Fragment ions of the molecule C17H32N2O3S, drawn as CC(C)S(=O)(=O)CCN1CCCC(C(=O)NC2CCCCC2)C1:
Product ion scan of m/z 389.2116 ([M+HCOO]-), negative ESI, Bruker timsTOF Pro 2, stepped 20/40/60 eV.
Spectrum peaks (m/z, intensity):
high (> 30 %):
209.166 [C12H21N2O-]
mid (5–30 %):
213.052, 341.178, 389.216
